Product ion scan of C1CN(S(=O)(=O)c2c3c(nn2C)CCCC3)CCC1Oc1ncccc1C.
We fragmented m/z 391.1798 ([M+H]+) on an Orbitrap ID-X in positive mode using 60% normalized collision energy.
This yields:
Large at m/z 67.054 [C5H7+]	93.045 [C5H5N2+]	94.065 [C6H8N+]	110.060 [C6H8NO+]	135.092 [C8H11N2+]	199.054 [C8H11N2O2S+].
Medium at m/z 82.065 [C5H8N+]	133.076 [C8H9N2+]	136.100 [C8H12N2+]	151.087	181.043 [C8H9N2OS+]	228.080 [C9H14N3O2S+].
